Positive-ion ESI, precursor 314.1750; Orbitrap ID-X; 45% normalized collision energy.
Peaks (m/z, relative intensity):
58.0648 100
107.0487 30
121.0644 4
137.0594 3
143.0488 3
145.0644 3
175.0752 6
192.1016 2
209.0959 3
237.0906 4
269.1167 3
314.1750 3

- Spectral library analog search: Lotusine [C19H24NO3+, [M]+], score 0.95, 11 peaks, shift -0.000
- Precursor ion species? [M]+
- What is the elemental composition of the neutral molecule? C19H24NO3+
- Lost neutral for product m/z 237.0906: C3H11NO
- Likely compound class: Organoheterocyclic compounds > Isoquinolines and derivatives
- Compound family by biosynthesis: Alkaloids > Tyrosine alkaloids > Isoquinoline alkaloids
- Groups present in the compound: phenol; methoxy; quaternary ammonium; benzene ring
- State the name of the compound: Magnocurarine
- Structure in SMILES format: COc1cc2c(cc1O)C(Cc1ccc(O)cc1)[N+](C)(C)CC2
- Occurs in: Lindera megaphylla, Lindera angustifolia
